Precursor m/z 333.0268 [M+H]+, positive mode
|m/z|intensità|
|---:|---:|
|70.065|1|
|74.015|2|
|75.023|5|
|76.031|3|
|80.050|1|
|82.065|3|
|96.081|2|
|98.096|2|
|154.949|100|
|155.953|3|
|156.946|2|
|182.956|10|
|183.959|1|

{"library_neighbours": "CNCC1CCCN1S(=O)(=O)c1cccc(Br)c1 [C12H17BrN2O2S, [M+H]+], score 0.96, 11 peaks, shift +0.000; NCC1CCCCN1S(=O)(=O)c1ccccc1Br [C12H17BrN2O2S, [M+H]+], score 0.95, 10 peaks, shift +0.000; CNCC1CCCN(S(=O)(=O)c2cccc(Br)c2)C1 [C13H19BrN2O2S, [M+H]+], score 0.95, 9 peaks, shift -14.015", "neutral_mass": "332.0194", "formula": "C12H17BrN2O2S", "smiles": "CNCC1CCCN1S(=O)(=O)c1ccccc1Br", "instrument": "Bruker timsTOF Pro 2", "collision_energy": "60 eV", "ccs": "160.1"}
